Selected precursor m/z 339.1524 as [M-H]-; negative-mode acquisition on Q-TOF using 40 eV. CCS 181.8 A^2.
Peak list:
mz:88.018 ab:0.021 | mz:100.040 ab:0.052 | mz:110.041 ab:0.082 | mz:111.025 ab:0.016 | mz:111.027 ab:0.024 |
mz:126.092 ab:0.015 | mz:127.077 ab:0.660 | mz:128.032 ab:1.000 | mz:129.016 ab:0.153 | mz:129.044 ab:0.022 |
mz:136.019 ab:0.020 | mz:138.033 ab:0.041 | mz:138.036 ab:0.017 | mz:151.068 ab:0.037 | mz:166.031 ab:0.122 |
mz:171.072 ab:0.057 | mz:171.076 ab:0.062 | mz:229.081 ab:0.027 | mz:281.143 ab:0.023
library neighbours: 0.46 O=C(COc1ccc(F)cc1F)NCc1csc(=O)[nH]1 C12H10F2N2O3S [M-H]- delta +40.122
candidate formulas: C17H22F2N2O3 (-0.5 ppm), C11H23F2N6O2P (+2.5 ppm), C12H20N8O4 (-3.2 ppm); 45 CHNOPSFCl formulas within 10 ppm
formula: C17H22F2N2O3
fragments: 171.076 C7H11N2O3-, 166.031 C8H5FNO2-, 129.016 C6H3F2O-, 100.040 C4H6NO2-
smiles: C(=O)(NCCNC(=O)COc1cc(F)ccc1F)C1CCCCC1
